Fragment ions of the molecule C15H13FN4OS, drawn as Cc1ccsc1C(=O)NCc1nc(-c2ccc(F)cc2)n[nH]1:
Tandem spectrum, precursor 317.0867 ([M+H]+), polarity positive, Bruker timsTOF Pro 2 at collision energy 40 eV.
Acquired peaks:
INTENSE [30-100%]: 125.0061 [C6H5OS+] | MODERATE [5-30%]: 97.0111 [C5H5S+] / 127.0019 | FAINT [0-5%]: 122.0399 / 176.0632 [C9H7FN3+]
